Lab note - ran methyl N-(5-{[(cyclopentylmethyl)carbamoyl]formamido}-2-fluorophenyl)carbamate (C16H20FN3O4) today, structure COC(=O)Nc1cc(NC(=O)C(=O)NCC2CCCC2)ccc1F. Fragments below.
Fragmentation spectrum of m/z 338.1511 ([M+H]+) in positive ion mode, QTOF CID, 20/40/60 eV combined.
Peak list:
{"moz": [83.0859, 98.0402, 125.0515, 153.0464, 185.0728, 195.0572, 224.0475, 306.1253], "y": [0.230, 0.178, 0.147, 0.791, 1.000, 0.141, 0.128, 0.110]}
